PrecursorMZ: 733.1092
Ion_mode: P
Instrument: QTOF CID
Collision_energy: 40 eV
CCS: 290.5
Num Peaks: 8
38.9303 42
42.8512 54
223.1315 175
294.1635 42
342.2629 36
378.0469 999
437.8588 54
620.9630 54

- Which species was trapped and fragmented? [2M+Na]+
- Monoisotopic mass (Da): 355.0591
- Predicted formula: C18H11F2N3OS
